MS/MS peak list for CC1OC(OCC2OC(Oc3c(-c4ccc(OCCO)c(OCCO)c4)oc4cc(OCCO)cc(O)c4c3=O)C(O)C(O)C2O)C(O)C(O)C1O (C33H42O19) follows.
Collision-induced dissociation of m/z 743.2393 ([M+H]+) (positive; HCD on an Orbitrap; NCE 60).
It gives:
(71.049,100)
(85.028,98)
(153.018,31)
(229.050,30)
(285.040,38)
(287.056,28)
(303.051,82)
(347.077,38)
